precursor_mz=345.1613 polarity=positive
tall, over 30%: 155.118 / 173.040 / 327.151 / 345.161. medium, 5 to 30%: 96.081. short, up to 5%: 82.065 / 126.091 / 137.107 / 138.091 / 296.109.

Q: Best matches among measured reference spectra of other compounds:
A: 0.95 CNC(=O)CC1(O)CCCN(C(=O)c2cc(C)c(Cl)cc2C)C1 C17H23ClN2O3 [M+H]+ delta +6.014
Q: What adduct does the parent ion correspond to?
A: [M+H]+
Q: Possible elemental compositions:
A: C11H23ClF2N6O2 (+0.3 ppm), C10H24N4O9 (-0.9 ppm), C19H21FN2O3 (+1.2 ppm); 60 CHNOPSFCl formulas within 10 ppm
Q: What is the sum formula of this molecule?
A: C19H21FN2O3
Q: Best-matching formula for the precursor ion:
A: C19H22FN2O3+
Q: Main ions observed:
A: 327.151 C19H20FN2O2+, 173.040 C11H6FO+, 155.118 C8H15N2O+
Q: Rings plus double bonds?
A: 10
Q: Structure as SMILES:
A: CNC(=O)CC1(O)CCCN(C(=O)c2ccc(F)c3ccccc23)C1
Q: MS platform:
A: Bruker timsTOF Pro 2
Q: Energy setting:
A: 20 eV
Q: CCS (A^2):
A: 178.8
